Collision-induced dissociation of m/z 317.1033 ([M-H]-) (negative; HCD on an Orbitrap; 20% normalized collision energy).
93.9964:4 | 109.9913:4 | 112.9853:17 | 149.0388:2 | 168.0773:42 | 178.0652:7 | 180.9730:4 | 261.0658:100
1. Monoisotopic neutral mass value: 318.1110
2. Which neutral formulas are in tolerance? C17H18O6 (+0.7 ppm), C10H18N6O4S (-1.4 ppm), C18H22OS2 (-2.0 ppm); 32 CHNOPSFCl formulas within 5 ppm
3. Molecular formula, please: C10H18N6O4S
4. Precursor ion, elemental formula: C10H17N6O4S-
5. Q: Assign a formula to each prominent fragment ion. 178.0652 C5H12N3O2S-, 168.0773 C7H10N3O2-, 93.9964 CH4NO2S-
6. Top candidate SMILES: C1CN(C(=O)Cn2ncn(C)c2=O)CCN1S(=O)(=O)NC
